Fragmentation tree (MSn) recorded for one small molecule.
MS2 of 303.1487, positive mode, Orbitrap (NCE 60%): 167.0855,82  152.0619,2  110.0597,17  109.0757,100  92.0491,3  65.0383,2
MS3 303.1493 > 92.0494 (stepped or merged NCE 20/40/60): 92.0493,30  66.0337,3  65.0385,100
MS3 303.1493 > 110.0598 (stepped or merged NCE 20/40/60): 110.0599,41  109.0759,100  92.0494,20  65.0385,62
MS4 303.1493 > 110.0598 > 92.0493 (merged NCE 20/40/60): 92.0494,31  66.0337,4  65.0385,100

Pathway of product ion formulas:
C20H19N2O+ -(C14H13NO)-> C6H6N+
ADDUCT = [M+H]+
FORMULA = C20H18N2O
SMILES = c1cccc(-c2ccc(CC(=O)Nc3ccc(C)cn3)cc2)c1
NAME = 2-[1,1'-biphenyl]-4-yl-N-(5-methyl-2-pyridinyl)acetamide
